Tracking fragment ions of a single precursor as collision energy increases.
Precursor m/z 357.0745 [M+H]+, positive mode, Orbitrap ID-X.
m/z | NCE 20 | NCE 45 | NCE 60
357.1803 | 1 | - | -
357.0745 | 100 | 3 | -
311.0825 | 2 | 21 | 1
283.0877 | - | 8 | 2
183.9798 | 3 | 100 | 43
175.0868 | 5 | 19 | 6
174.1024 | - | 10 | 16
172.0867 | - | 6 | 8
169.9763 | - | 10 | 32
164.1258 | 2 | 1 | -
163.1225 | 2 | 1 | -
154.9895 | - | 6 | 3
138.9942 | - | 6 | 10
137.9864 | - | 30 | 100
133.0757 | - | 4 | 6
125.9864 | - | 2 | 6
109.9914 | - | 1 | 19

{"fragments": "311.0825 C17H14ClN3O+, 183.9798 C7H3ClNO3+, 174.1024 C10H12N3+, 109.9914 C6H3Cl+", "formula": "C17H13ClN4O3", "smiles": "Cc1cc(NC(=O)c2cc([N+](=O)[O-])ccc2Cl)n(-c2ccccc2)n1"}
